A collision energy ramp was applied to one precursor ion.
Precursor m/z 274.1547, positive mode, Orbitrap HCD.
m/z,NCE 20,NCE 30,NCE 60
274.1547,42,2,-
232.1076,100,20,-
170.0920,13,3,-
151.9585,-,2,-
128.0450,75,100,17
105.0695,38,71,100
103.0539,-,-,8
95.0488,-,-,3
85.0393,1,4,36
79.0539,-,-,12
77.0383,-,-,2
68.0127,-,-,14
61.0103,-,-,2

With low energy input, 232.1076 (C12H14N3O2+) is the prominent product ion; with high energy input, 105.0695 (C8H9+) is.
ADDUCT: [M+H]+
FRAGMENTS: 232.1076 C12H14N3O2+, 170.0920 C7H12N3O2+, 128.0450 C4H6N3O2+, 105.0695 C8H9+, 85.0393 C3H5N2O+, 79.0539 C6H7+
FORMULA: C15H19N3O2
SMILES: CC(Nc1cc(=O)n(C(C)C)c(=O)[nH]1)c1ccccc1
NAME: Mavacamten
